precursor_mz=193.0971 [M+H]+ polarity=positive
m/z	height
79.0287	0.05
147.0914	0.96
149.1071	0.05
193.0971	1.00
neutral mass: 192.0899
formula: C10H12N2O2
fragments: 149.1071 C9H13N2+; 147.0914 C9H11N2+; 79.0287 C4H3N2+
smiles: O=C(O)c1ccnc(C2CCCC2)n1
instrument: Orbitrap ID-X
collision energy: NCE 20%
